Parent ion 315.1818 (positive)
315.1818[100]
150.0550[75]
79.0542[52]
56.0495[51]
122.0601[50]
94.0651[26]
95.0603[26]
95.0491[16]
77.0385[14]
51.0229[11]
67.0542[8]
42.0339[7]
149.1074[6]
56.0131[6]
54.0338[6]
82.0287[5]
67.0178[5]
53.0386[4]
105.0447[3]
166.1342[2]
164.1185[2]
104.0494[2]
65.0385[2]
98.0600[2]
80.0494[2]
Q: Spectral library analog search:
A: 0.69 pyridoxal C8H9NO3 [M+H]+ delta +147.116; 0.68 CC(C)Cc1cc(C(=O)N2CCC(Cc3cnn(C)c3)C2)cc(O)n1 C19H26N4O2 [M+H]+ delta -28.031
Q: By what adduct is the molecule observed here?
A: [M+H]+
Q: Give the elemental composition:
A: C17H22N4O2
Q: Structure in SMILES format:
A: CCc1cc(C(=O)N2CCC(Cc3cnn(C)c3)C2)cc(=O)[nH]1
Q: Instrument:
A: Orbitrap ID-X, MSn scans merged into one pseudo-MS2
Q: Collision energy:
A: stepped or merged NCE 20/40/45/60
